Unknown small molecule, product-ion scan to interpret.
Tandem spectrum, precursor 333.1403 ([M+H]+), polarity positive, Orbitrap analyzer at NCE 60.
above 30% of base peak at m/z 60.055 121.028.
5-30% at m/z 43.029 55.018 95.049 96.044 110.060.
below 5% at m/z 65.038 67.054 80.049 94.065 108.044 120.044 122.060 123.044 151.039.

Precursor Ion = C12H21N4O7+
Formula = C12H20N4O7
Rdbe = 5
Name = Zanamivir
Smiles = CC(=O)NC1C(N=C(N)N)C=C(C(=O)O)OC1C(O)C(O)CO
